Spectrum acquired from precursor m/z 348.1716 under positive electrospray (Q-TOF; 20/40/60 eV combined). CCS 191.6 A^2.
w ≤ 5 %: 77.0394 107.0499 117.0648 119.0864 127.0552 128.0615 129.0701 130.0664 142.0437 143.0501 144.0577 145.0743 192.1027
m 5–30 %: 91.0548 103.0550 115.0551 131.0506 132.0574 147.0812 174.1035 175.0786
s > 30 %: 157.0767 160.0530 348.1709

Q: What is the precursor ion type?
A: [M+H]+
Q: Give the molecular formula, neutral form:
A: C21H21N3O2
Q: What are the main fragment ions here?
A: 175.0786 C11H11O2+; 174.1035 C10H12N3+; 160.0530 C8H6N3O+; 157.0767 C10H9N2+; 147.0812 C10H11O+; 131.0506 C9H7O+; 103.0550 C8H7+; 91.0548 C7H7+
Q: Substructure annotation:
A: amide; methoxy; benzene ring; imidazole
Q: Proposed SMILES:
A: c1(-c2cnc(CNC(=O)C3CC3c3ccccc3OC)[nH]2)ccccc1
Q: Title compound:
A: 2-(2-methoxyphenyl)-N-[(5-phenyl-1H-imidazol-2-yl)methyl]cyclopropane-1-carboxamide
